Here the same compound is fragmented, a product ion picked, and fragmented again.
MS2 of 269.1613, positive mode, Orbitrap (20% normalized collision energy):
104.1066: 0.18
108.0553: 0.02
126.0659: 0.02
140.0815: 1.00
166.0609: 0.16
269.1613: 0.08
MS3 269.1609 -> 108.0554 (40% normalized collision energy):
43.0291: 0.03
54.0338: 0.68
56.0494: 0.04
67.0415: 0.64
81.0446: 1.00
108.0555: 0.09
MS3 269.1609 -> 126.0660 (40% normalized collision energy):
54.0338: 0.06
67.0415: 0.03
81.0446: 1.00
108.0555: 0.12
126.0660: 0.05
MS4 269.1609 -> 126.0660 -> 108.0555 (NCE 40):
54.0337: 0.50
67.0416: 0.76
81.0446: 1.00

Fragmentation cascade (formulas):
C12H21N4O3+ -(C7H15NO3)-> C5H6N3+
C12H21N4O3+ -(C7H13NO2)-> C5H8N3O+ -(H2O)-> C5H6N3+
Which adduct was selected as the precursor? [M+H]+
MolecularFormula: C12H20N4O3
Please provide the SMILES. COCc1ccnc(NC(=O)NC(CO)C(C)C)n1
